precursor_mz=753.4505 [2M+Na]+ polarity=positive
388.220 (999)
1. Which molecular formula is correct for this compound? C19H31N3O4
2. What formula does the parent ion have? C38H62N6NaO8+
3. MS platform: Bruker timsTOF Pro 2
4. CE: 60 eV
5. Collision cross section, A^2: 261.3
